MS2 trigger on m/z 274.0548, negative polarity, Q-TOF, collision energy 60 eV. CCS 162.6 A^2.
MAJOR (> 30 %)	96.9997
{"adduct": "[M-H]-", "candidate_formulas": "C6H15ClFN5O2S (+0.6 ppm), C14H13NO3S (+1.7 ppm), C9H13F4NO2S (+6.4 ppm), C12H10FN5S (-7.3 ppm); 33 CHNOPSFCl formulas within 10 ppm", "formula": "C14H13NO3S", "smiles": "CCc1ccc(C(=O)Nc2sccc2C(=O)O)cc1", "name": "2-(4-ethylbenzamido)thiophene-3-carboxylic acid"}
